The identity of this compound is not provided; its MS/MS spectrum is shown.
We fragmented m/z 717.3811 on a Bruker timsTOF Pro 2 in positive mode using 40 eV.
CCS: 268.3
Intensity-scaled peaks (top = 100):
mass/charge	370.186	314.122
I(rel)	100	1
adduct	[2M+Na]+
neutral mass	347.1957
precursor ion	C34H50N10NaO6+
formula	C17H25N5O3
rdbe	8
groups	amide; methoxy; pyrrolidine; pyrazole
smiles	COC1CC(c2nc(C)no2)N(C(=O)c2cc(C)n(C(C)(C)C)n2)C1
